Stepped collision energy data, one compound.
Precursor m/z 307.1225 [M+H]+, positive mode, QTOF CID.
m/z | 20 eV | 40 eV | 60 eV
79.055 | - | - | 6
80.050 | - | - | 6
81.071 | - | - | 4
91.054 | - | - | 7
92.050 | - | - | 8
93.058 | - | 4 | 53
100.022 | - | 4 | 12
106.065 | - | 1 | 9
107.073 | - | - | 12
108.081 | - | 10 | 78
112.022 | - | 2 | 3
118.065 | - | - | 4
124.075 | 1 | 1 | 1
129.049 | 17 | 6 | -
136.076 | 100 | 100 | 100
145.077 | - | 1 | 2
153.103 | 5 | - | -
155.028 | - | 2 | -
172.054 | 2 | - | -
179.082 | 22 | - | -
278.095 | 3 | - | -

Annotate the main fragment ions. 179.082 C9H11N2O2+; 136.076 C8H10NO+; 129.049 C5H9N2S+; 108.081 C7H10N+; 107.073 C7H9N+; 100.022 C4H6NS+; 93.058 C6H7N+. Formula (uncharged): C14H18N4O2S. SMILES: Cc1cc(C)c(CNC(=O)NCc2cnc(C)s2)c(=O)[nH]1.
